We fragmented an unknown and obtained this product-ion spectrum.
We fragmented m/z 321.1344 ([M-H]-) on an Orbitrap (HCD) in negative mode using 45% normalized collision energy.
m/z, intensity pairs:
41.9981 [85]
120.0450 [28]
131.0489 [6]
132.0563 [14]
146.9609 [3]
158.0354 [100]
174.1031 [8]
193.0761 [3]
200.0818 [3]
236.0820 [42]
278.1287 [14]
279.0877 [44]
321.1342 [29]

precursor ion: C18H17N4O2-
neutral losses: C3H6 (propene) to 279.0877
diagnostic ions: 41.9981 = cyanate
formula: C18H18N4O2
class: Benzimidazoles
groups: amide; benzene ring; imidazole
smiles: c1(C(=O)Nc2nc3ccccc3n2CCC)cccc(C(N)=O)c1
name: Takinib
